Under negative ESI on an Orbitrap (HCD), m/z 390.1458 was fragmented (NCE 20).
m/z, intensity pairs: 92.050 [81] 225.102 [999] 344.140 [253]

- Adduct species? [M+HCOO]-
- Predicted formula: C21H19N3O2
- Note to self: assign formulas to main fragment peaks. 344.140 C21H18N3O2-; 225.102 C14H13N2O-; 92.050 C6H6N-
- Identify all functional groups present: amide; urea; benzene ring
- SMILES: CN(C(=O)c1cccc(NC(=O)Nc2ccccc2)c1)c1ccccc1
